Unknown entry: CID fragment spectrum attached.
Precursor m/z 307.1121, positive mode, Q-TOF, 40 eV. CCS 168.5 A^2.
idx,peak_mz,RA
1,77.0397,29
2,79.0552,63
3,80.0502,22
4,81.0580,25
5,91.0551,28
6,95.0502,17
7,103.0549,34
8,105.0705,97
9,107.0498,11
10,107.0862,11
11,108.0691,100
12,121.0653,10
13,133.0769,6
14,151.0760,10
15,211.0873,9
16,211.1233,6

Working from [M+H]+: M = 307.1121 - 1.0073 = 306.1048 Da.
formula_candidates=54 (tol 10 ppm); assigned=C15H18N2O3S; error=+3.3 ppm; rdbe=8
Here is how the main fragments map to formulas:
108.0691 C6H8N2+, loss of C9H11O3S
105.0705 C8H9+, loss of C7H10N2O3S
103.0549 C8H7+, loss of C7H12N2O3S
91.0551 C7H7+, loss of C8H12N2O3S; benzyl/tropylium
80.0502 C5H6N+, loss of C10H13NO3S
79.0552 C6H7+, loss of C9H12N2O3S
77.0397 C6H5+, loss of C9H14N2O3S; phenyl
Structure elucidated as N(c1cccc(C)n1)S(=O)(=O)c1cc(CC)ccc1OC; its formula is C15H18N2O3S.
